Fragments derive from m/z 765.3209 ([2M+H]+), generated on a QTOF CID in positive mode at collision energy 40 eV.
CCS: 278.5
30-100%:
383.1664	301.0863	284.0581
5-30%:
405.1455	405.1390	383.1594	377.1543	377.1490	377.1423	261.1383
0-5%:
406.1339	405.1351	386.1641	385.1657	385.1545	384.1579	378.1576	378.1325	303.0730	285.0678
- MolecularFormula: C18H26N2O5S
- Fragmentation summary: 284.0581 C12H14NO5S+
- Does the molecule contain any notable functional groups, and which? amide; sulfonamide; benzene ring; morpholine
- Putative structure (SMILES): O=C(COc1ccc(S(=O)(=O)NC2CCCCC2)cc1)N1CCOCC1
- Annotated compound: N-cyclohexyl-4-[2-(morpholin-4-yl)-2-oxoethoxy]benzene-1-sulfonamide
